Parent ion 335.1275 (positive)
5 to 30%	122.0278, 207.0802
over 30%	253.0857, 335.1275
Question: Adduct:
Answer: [M+H]+
Question: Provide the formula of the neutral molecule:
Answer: C13H22N2O6S
Question: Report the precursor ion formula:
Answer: C13H23N2O6S+
Question: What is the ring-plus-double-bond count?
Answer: 4
Question: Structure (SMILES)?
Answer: CS(=O)(=O)N(CC(=O)O)CC1CN(C(=O)CC2CC2)CCO1
Question: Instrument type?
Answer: Bruker timsTOF Pro 2
Question: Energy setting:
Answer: 20 eV
Question: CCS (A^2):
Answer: 168.5
